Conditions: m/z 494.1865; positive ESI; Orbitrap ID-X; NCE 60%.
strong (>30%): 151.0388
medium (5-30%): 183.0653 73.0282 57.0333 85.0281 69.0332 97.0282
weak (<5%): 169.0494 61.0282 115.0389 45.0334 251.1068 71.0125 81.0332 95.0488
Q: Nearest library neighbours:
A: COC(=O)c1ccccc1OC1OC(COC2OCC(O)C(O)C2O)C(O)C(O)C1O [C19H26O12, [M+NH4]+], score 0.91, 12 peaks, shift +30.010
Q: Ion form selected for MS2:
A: [M+NH4]+
Q: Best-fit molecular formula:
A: C20H28O13
Q: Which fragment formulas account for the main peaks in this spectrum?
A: 183.0653 C9H11O4+; 151.0388 C8H7O3+; 85.0281 C4H5O2+; 73.0282 C3H5O2+; 57.0333 C3H5O+
Q: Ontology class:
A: Organic oxygen compounds > Organooxygen compounds > Carbohydrates and carbohydrate conjugates
Q: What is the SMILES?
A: OC1C(OCC2OC(Oc3cc(OC)ccc3C(=O)OC)C(O)C(O)C2O)OCC(O)C1O
Q: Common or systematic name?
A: Primeverin
